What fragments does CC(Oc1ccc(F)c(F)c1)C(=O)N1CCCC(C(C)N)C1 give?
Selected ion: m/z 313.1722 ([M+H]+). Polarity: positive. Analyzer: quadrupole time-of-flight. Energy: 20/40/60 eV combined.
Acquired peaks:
strong (>30%): 112.1124 157.0466 296.1464 313.1726
medium (5-30%): 127.0360 129.0517 167.1308
